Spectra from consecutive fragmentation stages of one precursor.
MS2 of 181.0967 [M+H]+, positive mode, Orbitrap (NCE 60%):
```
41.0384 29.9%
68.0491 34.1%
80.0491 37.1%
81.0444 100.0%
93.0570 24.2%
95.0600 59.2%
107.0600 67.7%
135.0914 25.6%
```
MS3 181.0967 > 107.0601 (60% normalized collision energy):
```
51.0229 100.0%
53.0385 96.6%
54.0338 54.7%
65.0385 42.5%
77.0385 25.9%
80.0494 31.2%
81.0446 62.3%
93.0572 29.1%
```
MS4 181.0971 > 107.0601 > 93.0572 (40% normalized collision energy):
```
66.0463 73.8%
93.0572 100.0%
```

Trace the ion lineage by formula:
C9H13N2O2+ -(C3H6O2)-> C6H7N2+ -(N)-> C6H7N+
Which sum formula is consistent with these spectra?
C9H12N2O2
Give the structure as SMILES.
CC(C(=O)O)n1ccc(C2CC2)n1
